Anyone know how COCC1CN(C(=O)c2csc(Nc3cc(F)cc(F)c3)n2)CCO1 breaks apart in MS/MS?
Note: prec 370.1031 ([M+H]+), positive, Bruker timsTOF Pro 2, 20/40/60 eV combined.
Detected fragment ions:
m/z	Intensity	label
113.020	7	C6H3F2+
126.016	6	C6H2F2N+
140.031	15
144.993	2
169.988	16
170.996	20
184.004	10
211.015	30
238.025	4
239.010	100	C10H5F2N2OS+
257.020	6
282.052	26	C12H10F2N3OS+
283.045	6
338.078	8	C15H14F2N3O2S+
370.104	93	C16H18F2N3O3S+
